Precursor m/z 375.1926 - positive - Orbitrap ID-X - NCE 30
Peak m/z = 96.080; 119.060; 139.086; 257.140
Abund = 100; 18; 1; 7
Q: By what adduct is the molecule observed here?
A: [M+H]+
Q: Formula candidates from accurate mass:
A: C21H22N6O (-0.5 ppm), C13H32ClN4O4P (+0.9 ppm), C23H25F3O (-1.1 ppm), C11H28FN6O5P (+2.8 ppm), C17H30ClF3O3 (+4.7 ppm); 40 CHNOPSFCl formulas within 5 ppm
Q: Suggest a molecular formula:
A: C21H22N6O
Q: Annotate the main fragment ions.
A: 257.140 C14H17N4O+; 119.060 C7H7N2+; 96.080 C6H10N+
Q: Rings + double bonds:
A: 14
Q: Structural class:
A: N-phenylureas
Q: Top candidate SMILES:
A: CN1CCC(NC(=O)Nc2ccc(C#N)cc2)CC1c1nc2ccccc2[nH]1
Q: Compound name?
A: Glasdegib
